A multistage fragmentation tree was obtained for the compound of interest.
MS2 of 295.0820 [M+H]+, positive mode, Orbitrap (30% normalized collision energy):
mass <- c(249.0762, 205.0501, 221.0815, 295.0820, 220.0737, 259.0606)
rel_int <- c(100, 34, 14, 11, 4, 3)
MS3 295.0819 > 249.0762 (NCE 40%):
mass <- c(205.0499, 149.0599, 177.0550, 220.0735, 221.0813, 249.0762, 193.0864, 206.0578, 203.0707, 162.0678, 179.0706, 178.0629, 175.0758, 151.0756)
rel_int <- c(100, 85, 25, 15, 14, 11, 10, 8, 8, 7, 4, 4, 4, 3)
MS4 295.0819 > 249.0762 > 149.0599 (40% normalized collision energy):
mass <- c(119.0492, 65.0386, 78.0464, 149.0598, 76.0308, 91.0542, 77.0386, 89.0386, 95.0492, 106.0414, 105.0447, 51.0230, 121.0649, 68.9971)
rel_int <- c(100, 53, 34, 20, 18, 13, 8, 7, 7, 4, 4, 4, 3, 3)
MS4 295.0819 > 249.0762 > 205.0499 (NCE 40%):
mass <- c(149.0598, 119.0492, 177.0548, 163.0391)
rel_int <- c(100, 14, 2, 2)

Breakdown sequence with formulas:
C14H15O7+ -(CH2O2)-> C13H13O5+ -(C4H4O3)-> C9H9O2+
C14H15O7+ -(CH2O2)-> C13H13O5+ -(C2H4O)-> C11H9O4+
formula	C14H14O7
class	Phenylpropanoids and polyketides > Isocoumarins and derivatives
smiles	c12cc(OC)cc(OC)c1c(=O)oc(CC(O)C(=O)O)c2
name	3-(6,8-Dimethoxy-1-oxoisochromen-3-yl)-2-hydroxypropanoic acid
